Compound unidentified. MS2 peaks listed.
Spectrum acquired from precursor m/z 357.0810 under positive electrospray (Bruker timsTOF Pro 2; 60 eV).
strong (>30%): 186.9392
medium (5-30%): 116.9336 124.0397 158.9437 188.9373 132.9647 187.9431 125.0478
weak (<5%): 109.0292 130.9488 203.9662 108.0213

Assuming [M+H]+, subtracting the adduct gives 357.0810 - 1.0073 = 356.0737 Da for the neutral.
The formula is C15H21BrN2O3 (+0.5 ppm, RDBE 6).
So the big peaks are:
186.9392 C6H4BrO2+, loss of C9H18N2O
158.9437 C5H4BrO+, loss of C10H18N2O2
132.9647 C4H6Br+, loss of C11H16N2O3
124.0397 C6H6NO2+, loss of C9H16BrNO
116.9336 C3H2Br+, loss of C12H20N2O3
This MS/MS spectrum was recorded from Cc1oc(Br)cc1C(=O)NC1CCCC1N1CCC(O)C1, which has the formula C15H21BrN2O3.
